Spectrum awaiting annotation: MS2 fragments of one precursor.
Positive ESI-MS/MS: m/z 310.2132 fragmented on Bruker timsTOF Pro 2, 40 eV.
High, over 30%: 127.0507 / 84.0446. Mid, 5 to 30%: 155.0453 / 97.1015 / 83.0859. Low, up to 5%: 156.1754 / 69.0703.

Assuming [M+H]+, what neutral mass results? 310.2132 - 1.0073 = 309.2059 Da.
Even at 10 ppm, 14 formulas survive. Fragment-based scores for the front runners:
C9H27N9OS 0.0 ppm, 95%
C16H27N3O3 +2.2 ppm, 100%
C14H32NO4P -3.1 ppm, 69%
m/z 155.0453 cannot arise from C9H27N9OS, but from C16H27N3O3 it is readily C6H7N2O3+.
C16H27N3O3 (+2.2 ppm, RDBE 5) gives the best fit to the product ions.
Taking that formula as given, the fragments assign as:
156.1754 C10H22N+, loss of C6H6N2O3
155.0453 C6H7N2O3+, loss of C10H21N
127.0507 C5H7N2O2+, loss of C11H21NO
97.1015 C7H13+, loss of C9H15N3O3
84.0446 C4H6NO+, loss of C12H22N2O2
83.0859 C6H11+, loss of C10H17N3O3
It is 1-[2-(2,2-dipropylpyrrolidin-1-yl)-2-oxoethyl]-1,3-diazinane-2,4-dione, C16H27N3O3; SMILES string CCCC1(CCC)CCCN1C(=O)CN1CCC(=O)NC1=O.
